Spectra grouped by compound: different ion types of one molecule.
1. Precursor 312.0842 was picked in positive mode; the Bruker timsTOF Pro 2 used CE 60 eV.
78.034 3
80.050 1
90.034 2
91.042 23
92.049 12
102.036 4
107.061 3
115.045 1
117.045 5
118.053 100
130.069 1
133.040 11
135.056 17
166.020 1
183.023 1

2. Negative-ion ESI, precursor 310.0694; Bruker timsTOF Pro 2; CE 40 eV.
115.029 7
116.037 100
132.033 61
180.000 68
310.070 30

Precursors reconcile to 311.0769 from 312.0842 as [M+H]+, 311.0767 from 310.0694 as [M-H]-.
Formula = C13H17N3O2S2
Fragments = from the [M-H]- precursor, 180.000 C7H4N2O2S-; 116.037 C7H4N2-; 115.029 C7H3N2-
Smiles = CC1(C)CN(S(=O)(=O)c2c[nH]c3ncccc23)CCS1
